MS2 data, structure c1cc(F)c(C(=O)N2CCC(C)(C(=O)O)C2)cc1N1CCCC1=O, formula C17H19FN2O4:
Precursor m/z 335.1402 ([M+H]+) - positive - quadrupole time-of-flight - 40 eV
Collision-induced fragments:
MAJOR (> 30 %): m/z 206.0620 [C11H9FNO2+]
MODERATE (5–30 %): m/z 178.0666 [C10H9FNO+] 150.0354 [C8H5FNO+]
